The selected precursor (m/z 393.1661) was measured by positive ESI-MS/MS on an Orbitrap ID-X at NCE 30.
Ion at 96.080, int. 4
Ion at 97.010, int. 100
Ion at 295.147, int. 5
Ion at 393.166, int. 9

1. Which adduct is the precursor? [M+H]+
2. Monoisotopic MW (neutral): 392.1592
3. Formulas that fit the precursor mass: C12H30ClN4O6P (-0.8 ppm), C20H28N2O2S2 (-1.0 ppm), C14H24F4N2O6 (+4.5 ppm); 65 CHNOPSFCl formulas within 5 ppm
4. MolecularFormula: C20H28N2O2S2
5. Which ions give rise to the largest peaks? 295.147 C15H23N2O2S+; 97.010 C5H5S+; 96.080 C6H10N+
6. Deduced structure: c1(C(C)C)ccc(S(=O)(=O)NCC2CCN(Cc3cccs3)CC2)cc1
